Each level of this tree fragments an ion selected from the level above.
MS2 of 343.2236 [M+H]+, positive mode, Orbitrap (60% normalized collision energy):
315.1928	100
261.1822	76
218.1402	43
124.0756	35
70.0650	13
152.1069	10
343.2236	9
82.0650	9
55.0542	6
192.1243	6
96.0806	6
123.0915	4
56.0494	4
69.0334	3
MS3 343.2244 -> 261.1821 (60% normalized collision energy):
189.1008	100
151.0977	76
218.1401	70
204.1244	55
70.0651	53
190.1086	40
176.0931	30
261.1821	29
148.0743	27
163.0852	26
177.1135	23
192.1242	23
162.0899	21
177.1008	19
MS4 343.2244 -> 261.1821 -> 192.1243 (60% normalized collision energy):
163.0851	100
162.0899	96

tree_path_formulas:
C18H27N6O+ -(C5H6O)-> C13H21N6+ -(C4H7N)-> C9H14N5+
Q: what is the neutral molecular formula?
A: C18H26N6O
Q: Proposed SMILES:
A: n1nc2nc(N3CCN(C(=O)C4CCC4)CC3)cc(CCC)n2c1C
Q: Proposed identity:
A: 1-CYCLOBUTANECARBONYL-4-{3-METHYL-5-PROPYL-[1,2,4]TRIAZOLO[4,3-A]PYRIMIDIN-7-YL}PIPERAZINE
